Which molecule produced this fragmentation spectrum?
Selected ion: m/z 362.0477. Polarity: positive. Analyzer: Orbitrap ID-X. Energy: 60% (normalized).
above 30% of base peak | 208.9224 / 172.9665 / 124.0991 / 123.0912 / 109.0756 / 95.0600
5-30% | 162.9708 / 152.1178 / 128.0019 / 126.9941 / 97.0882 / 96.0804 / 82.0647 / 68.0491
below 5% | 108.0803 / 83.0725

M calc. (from [M+H]+): 362.0477 - 1.0073 = 361.0404 Da
Taking C14H17Cl2N3O2S from the 71 candidates at 5 ppm (-4.0 ppm error, RDBE 7).
Explained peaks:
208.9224 C6H3Cl2O2S+, loss of C8H15N3
152.1178 C8H14N3+, loss of C6H4Cl2O2S
124.0991 C7H12N2+, loss of C7H6Cl2NO2S
123.0912 C7H11N2+, loss of C7H7Cl2NO2S
109.0756 C6H9N2+, loss of C8H9Cl2NO2S
108.0803 C7H10N+, loss of C7H8Cl2N2O2S
95.0600 C5H7N2+, loss of C9H11Cl2NO2S
Formula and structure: C14H17Cl2N3O2S; CCn1ncc(CN(C)S(=O)(=O)c2cc(Cl)ccc2Cl)c1C
